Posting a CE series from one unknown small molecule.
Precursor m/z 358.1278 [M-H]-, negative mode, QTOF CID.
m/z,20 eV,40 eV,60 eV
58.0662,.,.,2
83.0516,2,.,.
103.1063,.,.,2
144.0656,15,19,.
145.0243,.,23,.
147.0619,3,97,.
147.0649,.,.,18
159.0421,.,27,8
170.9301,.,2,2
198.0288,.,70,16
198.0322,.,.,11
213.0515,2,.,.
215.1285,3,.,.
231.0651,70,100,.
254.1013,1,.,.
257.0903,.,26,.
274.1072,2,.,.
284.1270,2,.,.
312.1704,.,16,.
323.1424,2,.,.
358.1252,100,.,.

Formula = C17H20F3NO4
Smiles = CC(CC(=O)N1CCOC(CC(=O)O)C1)c1ccccc1C(F)(F)F
